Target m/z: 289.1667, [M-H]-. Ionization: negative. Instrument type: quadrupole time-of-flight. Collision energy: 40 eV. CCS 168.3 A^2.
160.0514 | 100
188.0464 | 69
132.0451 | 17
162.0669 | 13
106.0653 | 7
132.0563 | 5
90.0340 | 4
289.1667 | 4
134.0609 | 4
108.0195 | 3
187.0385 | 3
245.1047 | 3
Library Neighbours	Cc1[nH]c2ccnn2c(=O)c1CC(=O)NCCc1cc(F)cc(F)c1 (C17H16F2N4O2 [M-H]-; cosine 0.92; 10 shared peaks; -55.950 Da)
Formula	C15H22N4O2
Smiles	CCC(C)(CC)NC(=O)Cc1c(C)[nH]c2ccnn2c1=O
